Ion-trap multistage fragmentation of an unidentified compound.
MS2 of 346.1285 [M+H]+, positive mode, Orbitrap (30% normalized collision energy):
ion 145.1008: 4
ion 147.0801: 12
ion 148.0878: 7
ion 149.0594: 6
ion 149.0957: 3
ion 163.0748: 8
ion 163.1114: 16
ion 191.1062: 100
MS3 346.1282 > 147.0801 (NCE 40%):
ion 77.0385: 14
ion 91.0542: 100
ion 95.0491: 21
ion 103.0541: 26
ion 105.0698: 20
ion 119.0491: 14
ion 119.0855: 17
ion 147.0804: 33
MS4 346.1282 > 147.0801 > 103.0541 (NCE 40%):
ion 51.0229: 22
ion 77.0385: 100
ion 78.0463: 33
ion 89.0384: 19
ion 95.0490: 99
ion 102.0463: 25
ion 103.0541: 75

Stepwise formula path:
C18H20NO6+ -(C8H9NO5)-> C10H11O+ -(C2H4O)-> C8H7+
Proposed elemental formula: C18H19NO6. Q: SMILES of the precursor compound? CCOc1cc2c(cc1CNC(=O)c1ccc(C(=O)O)o1)OC(C)C2.
